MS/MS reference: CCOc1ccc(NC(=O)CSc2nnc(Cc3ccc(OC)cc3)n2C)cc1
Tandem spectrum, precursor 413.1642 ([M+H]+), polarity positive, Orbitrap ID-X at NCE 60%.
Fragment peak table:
MAJOR (>30%): 121.0646 [C8H9O+]
MODERATE (5-30%): 122.0598 [C7H8NO+], 128.0275 [C4H6N3S+], 133.0647, 150.0547 [C8H8NO2+], 236.0851 [C11H14N3OS+], 276.0801 [C13H14N3O2S+]
MINOR (<5%): 91.0540 [C7H7+], 95.0490 [C6H7O+], 107.0490 [C7H7O+], 108.0443 [C6H6NO+], 132.0442 [C8H6NO+], 133.0522 [C8H7NO+], 148.0756 [C9H10NO+], 175.0866, 248.0851 [C12H14N3OS+]
